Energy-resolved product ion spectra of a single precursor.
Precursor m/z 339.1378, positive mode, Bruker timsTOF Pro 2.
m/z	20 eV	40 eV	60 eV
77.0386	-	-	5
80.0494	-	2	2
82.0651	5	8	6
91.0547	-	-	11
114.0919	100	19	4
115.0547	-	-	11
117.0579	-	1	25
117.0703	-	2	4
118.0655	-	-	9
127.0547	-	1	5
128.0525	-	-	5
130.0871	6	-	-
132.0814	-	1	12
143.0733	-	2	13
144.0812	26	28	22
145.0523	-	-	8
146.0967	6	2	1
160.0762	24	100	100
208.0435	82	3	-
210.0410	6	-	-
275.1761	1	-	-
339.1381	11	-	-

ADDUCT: [M+H]+
FORMULA: C16H22N2O4S
SMILES: COC1CC(CO)N(S(=O)(=O)c2c(C)n(C)c3ccccc23)C1
NAME: [(2S,4R)-1-[(1,2-dimethyl-1H-indol-3-yl)sulfonyl]-4-methoxypyrrolidin-2-yl]methanol
